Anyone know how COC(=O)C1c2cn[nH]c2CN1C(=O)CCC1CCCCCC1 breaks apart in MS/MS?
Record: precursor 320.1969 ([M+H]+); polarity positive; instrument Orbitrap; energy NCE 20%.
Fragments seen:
108.056:17 135.117:10 168.077:100 260.176:9 320.197:6
